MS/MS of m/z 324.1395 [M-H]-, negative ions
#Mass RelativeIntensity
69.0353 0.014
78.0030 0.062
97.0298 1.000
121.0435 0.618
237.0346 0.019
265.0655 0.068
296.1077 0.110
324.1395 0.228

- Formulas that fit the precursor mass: C15H21ClFN5 (-0.5 ppm), C15H23N3O3S (+2.3 ppm), C7H19F4N7O3 (-5.5 ppm), C17H24ClNO3 (+7.1 ppm); 36 CHNOPSFCl formulas within 10 ppm
- Give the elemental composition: C15H23N3O3S
- Can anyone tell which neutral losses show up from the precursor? C2H4 (ethylene) to 296.1077
- Please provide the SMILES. CN(C)S(C)(=O)=NCc1ccc(NC(=O)C2(O)CCC2)cc1
- Which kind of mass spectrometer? Bruker timsTOF Pro 2
- Energy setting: 20 eV
- CCS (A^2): 182.7
